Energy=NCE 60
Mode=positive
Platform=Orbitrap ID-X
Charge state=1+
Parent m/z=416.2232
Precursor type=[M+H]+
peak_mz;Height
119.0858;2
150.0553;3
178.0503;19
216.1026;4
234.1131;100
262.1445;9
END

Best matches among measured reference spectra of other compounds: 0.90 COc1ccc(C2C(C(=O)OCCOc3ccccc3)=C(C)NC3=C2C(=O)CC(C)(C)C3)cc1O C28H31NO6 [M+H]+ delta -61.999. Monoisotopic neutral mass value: 415.2147. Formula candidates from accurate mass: C17H38NO6PS (+0.4 ppm), C17H30FN7O2S (-1.6 ppm), C27H29NO3 (+2.8 ppm), C14H32Cl2FN9 (+4.2 ppm), C15H29F4N7S (+4.3 ppm); 40 CHNOPSFCl formulas within 5 ppm. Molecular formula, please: C27H29NO3. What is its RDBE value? 14. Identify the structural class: Organoheterocyclic compounds > Quinolines and derivatives > Phenylquinolines. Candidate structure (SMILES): CCOC(=O)C1=C(C)NC2=C(C(=O)CC(C)(C)C2)C1c1ccc(-c2ccccc2)cc1. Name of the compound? ITD-1.
